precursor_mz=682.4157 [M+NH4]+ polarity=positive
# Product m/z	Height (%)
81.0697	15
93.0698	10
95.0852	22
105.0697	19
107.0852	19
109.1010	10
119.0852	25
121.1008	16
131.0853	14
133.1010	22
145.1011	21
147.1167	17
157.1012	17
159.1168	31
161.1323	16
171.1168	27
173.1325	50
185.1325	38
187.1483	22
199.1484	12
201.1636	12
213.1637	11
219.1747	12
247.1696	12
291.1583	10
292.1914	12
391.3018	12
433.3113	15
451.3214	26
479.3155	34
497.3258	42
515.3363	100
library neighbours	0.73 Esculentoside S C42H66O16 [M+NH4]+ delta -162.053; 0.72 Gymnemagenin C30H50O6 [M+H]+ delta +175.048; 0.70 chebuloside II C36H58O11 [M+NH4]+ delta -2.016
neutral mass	664.3823
formula	C36H56O11
fragments	515.3363 C31H47O6+; 497.3258 C31H45O5+; 479.3155 C31H43O4+; 185.1325 C14H17+; 173.1325 C13H17+
class	Triterpenoids
np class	Terpenoids / Triterpenoids
groups	carboxylic acid; ester; alcohol; methoxy; glycoside
smiles	COC(=O)C1(C)CCC2(C(=O)O)CCC3(C)C(=CCC4C5(C)CC(O)C(OC6OCC(O)C(O)C6O)C(C)(CO)C5CCC43C)C2C1
name	Esculentoside B
main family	Phytolaccaceae
instrument	Orbitrap ID-X
collision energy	NCE 15/20/60 merged
